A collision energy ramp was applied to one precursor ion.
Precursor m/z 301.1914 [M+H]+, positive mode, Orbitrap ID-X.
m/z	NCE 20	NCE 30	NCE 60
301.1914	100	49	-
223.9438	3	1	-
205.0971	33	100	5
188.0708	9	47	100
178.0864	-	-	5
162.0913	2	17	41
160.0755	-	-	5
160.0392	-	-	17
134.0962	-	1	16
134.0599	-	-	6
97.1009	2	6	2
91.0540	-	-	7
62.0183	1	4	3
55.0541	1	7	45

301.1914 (C18H25N2O2+) dominates at low energy and 188.0708 (C11H10NO2+) at high energy.
Q: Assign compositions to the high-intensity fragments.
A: 205.0971 C11H13N2O2+; 188.0708 C11H10NO2+; 162.0913 C10H12NO+; 160.0392 C9H6NO2+; 134.0962 C9H12N+; 55.0541 C4H7+
Q: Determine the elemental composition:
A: C18H24N2O2
Q: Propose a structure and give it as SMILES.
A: CCN1C(=O)Cc2cc(C(=O)NC3CCCCCC3)ccc21
Q: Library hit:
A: N-CYCLOHEPTYL-1-ETHYL-2-OXO-2,3-DIHYDRO-1H-INDOLE-5-CARBOXAMIDE
